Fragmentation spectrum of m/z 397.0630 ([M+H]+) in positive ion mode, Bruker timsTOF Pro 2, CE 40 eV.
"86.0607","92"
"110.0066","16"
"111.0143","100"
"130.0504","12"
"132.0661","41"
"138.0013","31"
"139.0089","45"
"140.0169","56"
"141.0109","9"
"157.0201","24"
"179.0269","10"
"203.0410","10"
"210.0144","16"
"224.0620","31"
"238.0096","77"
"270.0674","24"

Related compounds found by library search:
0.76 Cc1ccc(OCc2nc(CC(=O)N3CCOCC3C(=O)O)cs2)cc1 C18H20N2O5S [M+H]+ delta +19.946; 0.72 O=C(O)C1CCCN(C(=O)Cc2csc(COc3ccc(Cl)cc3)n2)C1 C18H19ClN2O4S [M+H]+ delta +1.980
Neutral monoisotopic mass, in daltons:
396.0547
Which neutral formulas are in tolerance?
C18H13ClN6OS (-0.7 ppm), C17H14ClF5O3 (+1.4 ppm), C17H17ClN2O5S (+2.7 ppm), C10H17ClF4N6S2 (-5.9 ppm), C12H17ClF4N2O4S (+5.9 ppm); 232 CHNOPSFCl formulas within 10 ppm
Predicted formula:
C17H17ClN2O5S
Fragmentation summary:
238.0096 C11H9ClNOS+, 111.0143 C5H5NS+, 86.0607 C4H8NO+
Annotation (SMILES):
n1c(CC(=O)N2CCOCC2C(=O)O)csc1COc1ccc(Cl)cc1
